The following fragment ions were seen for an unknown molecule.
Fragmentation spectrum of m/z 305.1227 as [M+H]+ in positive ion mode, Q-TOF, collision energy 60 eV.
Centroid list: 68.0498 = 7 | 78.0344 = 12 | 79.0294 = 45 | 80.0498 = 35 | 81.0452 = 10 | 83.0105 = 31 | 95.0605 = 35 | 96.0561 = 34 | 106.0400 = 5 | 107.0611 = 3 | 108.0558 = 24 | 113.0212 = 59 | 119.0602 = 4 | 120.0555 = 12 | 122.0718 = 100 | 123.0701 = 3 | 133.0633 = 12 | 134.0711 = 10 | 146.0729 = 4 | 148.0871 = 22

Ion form [M+H]+; neutral M computed as 305.1227 - 1.0073 = 304.1154.
Elemental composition C12H15F3N4O2 (+2.3 ppm, RDBE 6), picked from 41 formulas within 10 ppm.
Sub-formulas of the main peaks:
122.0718 C6H8N3+, loss of C6H8F3NO2
113.0212 C3H4F3O+, loss of C9H12N4O
95.0605 C5H7N2+, loss of C7H9F3N2O2
80.0498 C5H6N+, loss of C7H10F3N3O2
79.0294 C4H3N2+, loss of C8H13F3N2O2
Matched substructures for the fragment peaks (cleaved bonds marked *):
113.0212 *COCC(F)(F)F
79.0294 *c1ncccn1
The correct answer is 1-[4-(pyrimidin-2-yl)piperazin-1-yl]-2-(2,2,2-trifluoroethoxy)ethan-1-one, C12H15F3N4O2, SMILES O=C(COCC(F)(F)F)N1CCN(c2ncccn2)CC1.
